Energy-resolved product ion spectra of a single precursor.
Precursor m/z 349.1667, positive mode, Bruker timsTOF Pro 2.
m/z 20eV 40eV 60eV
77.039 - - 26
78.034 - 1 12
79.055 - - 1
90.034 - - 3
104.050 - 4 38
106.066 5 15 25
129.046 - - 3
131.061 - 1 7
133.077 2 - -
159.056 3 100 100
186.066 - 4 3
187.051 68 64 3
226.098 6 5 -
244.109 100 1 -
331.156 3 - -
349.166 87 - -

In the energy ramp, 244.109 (C13H14N3O2+) starts as the base peak and 159.056 (C9H7N2O+) ends as it.
Precursor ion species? [M+H]+. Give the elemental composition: C20H20N4O2. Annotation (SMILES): CC(c1ccccn1)N(C(=O)c1nn(C)c2ccccc2c1=O)C1CC1.
